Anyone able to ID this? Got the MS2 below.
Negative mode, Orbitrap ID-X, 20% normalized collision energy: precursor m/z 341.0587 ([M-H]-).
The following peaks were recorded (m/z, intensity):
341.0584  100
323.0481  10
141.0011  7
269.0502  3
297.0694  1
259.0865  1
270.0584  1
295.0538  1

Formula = C17H14N2O4S
Smiles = O=C(C=CC#Cc1cccc(NS(=O)(=O)c2ccccc2)c1)NO
Name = oxamflatin
